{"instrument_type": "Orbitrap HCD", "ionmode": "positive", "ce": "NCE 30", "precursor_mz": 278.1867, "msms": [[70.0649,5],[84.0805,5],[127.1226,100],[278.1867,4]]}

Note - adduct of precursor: [M+H]+. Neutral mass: 277.1790. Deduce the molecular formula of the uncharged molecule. C15H23N3O2. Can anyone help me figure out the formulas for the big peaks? 127.1226 C7H15N2+; 84.0805 C5H10N+; 70.0649 C4H8N+. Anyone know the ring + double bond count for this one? 6. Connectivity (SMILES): CC(C(=O)NCc1cccc(O)c1)N1CCN(C)CC1.
